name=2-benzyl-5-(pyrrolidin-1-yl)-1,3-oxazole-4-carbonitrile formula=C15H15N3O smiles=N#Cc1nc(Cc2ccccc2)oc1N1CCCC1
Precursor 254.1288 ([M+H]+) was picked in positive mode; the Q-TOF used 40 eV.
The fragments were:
> (80.050) 0.02
> (82.065) 0.03
> (91.055) 1.00 [C7H7+]
> (94.040) 0.08 [C4H4N3+]
> (96.081) 0.02
> (98.061) 0.12
> (108.056) 0.03 [C5H6N3+]
> (109.077) 0.06 [C6H9N2+]
> (119.061) 0.06 [C7H7N2+]
> (122.035) 0.03 [C5H4N3O+]
> (134.036) 0.15 [C6H4N3O+]
> (136.088) 0.20 [C7H10N3+]
> (147.056) 0.02 [C8H7N2O+]
> (155.062) 0.02 [C10H7N2+]
> (176.083) 0.56 [C9H10N3O+]
Ion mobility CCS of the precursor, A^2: 163.1
